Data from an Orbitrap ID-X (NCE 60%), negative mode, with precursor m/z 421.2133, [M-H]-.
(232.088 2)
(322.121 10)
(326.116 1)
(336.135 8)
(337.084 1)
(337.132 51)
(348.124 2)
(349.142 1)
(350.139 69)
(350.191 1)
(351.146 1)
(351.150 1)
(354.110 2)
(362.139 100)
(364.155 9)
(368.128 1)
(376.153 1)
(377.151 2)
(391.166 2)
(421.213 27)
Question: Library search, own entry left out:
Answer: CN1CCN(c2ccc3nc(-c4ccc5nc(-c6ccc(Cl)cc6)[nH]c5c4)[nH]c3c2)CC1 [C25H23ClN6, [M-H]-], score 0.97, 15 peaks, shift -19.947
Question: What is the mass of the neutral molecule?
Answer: 422.2219
Question: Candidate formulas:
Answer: C15H34ClF3N6S (-0.1 ppm), C26H26N6 (-3.1 ppm), C16H29F3N8S (+4.2 ppm); 50 CHNOPSFCl formulas within 5 ppm
Question: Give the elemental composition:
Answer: C26H26N6
Question: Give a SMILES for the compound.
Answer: Cc1ccc(-c2nc3ccc(-c4nc5ccc(N6CCN(C)CC6)cc5[nH]4)cc3[nH]2)cc1
